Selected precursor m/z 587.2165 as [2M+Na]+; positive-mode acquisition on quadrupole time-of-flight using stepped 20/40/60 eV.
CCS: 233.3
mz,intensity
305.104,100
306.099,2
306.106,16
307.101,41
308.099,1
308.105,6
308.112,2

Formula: C14H19ClN2O2
